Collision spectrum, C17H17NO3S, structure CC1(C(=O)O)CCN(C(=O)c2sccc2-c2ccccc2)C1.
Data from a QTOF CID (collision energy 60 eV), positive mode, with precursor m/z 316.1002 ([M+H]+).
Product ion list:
m/e	intensity [%]
115.0551	100
158.0189	2
159.0273	19
187.0222	13
Ion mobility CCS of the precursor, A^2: 169.4
